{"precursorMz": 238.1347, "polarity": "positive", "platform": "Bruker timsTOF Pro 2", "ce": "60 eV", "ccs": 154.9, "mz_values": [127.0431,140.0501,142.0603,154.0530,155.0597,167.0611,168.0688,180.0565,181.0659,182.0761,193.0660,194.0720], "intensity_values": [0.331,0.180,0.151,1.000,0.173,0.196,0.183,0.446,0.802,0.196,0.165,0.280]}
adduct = [M+H]+
precursor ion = C15H16N3+
formula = C15H15N3
smiles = Cc1cccc2c(N3CCCC3)c(C#N)cnc12
